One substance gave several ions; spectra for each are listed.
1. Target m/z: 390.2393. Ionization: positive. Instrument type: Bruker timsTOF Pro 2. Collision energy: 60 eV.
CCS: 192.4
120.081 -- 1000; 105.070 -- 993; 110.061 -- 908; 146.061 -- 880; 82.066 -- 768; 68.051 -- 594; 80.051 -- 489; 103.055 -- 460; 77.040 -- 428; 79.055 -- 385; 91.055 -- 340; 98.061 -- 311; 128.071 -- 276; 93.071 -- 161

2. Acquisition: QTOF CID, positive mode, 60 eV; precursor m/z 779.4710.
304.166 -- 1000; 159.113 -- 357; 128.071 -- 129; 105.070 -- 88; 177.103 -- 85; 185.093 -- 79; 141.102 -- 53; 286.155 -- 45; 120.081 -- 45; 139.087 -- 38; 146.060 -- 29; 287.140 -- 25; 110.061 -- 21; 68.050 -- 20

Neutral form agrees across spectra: 389.2320 from 390.2393 as [M+H]+, 389.2319 from 779.4710 as [2M+H]+.
FORMULA: C21H31N3O4
FRAGMENTS: from the [M+H]+ precursor, 146.061 C9H8NO+; 120.081 C8H10N+; 110.061 C6H8NO+; 105.070 C8H9+; 82.066 C5H8N+
SMILES: C1(O)CN(C(=O)NCc2cccc(COC3CCCC3)c2)CC1CC(=O)NC
